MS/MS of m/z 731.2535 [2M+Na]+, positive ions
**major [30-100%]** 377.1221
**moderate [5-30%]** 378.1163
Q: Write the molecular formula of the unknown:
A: C18H18N4O4
Q: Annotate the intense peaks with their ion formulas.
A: 377.1221 C18H18N4NaO4+
Q: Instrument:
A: Bruker timsTOF Pro 2
Q: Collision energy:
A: 20 eV
Q: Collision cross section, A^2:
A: 262.2
